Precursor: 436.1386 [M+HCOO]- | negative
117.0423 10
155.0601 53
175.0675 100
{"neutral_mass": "391.1420", "formula": "C19H17F4N5", "smiles": "CC(NCc1nc2ccccc2n1C(F)F)c1nc2ccccc2n1C(F)F", "instrument": "Bruker timsTOF Pro 2", "collision_energy": "60 eV", "ccs": "206.0"}
